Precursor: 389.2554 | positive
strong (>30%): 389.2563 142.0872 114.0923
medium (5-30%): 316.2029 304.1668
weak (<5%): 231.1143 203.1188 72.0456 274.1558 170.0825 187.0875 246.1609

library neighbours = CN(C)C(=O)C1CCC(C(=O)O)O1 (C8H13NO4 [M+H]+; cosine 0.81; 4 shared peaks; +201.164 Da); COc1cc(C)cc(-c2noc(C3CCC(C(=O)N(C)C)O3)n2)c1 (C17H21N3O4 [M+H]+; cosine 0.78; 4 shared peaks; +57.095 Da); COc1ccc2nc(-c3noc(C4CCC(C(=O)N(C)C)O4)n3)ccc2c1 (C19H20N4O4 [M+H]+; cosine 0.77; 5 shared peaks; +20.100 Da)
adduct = [M+H]+
candidate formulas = C21H32N4O3 (+1.8 ppm), C17H36F3N2O2P (+3.8 ppm), C18H33F5N2O (-8.2 ppm); 34 CHNOPSFCl formulas within 10 ppm
formula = C21H32N4O3
fragments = 316.2029 C18H26N3O2+, 304.1668 C16H22N3O3+, 231.1143 C13H15N2O2+, 203.1188 C12H15N2O+, 142.0872 C7H12NO2+, 114.0923 C6H12NO+, 72.0456 C3H6NO+
rdbe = 8
smiles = CC(C)N1CCN(c2cccc(NC(=O)C3CCC(C(=O)N(C)C)O3)c2)CC1
instrument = Bruker timsTOF Pro 2
collision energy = 20/40/60 eV combined
ccs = 196.9
